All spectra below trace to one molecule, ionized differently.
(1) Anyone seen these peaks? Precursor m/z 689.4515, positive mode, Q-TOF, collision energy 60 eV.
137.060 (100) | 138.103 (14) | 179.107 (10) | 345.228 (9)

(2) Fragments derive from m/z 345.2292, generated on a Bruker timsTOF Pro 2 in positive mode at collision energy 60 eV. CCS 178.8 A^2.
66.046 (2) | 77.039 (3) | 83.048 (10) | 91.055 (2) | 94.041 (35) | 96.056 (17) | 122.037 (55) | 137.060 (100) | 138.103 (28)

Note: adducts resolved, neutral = 344.2221 from 689.4515 as [2M+H]+, 344.2219 from 345.2292 as [M+H]+.
{"formula": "C19H28N4O2", "fragments": "from the [M+H]+ precursor, 138.103 C7H12N3+, 137.060 C8H9O2+, 96.056 C4H6N3+, 94.041 C4H4N3+", "smiles": "COc1cc(CNCc2nnc3n2CCCCC3)ccc1OC(C)C"}
